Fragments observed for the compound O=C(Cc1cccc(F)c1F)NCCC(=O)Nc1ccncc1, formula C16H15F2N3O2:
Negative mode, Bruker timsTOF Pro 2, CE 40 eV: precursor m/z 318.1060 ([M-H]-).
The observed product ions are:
93.0459,"100"
127.0366,"22"
147.0562,"5"
150.0362,"6"
164.0833,"37"
Ion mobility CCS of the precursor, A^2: 170.9
